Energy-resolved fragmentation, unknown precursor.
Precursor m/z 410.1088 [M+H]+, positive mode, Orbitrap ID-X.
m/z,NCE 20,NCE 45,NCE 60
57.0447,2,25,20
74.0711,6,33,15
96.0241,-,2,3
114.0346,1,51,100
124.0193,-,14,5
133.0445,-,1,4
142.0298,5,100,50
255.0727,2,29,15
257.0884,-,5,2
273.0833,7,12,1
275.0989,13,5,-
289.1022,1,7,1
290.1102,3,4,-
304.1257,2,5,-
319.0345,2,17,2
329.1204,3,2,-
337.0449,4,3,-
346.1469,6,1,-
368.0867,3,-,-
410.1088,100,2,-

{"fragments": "319.0345 C15H9F2N2O2S+, 275.0989 C15H13F2N2O+, 273.0833 C15H11F2N2O+, 255.0727 C15H9F2N2+, 124.0193 C6H3FNO+, 74.0711 C2H8N3+, 57.0447 C2H5N2+", "formula": "C17H17F2N5O3S", "class": "Anilides", "name": "Verubecestat", "smiles": "S1(=O)(=O)CC(C)(c2cc(NC(=O)c3ccc(F)cn3)ccc2F)N=C(N)N1C"}
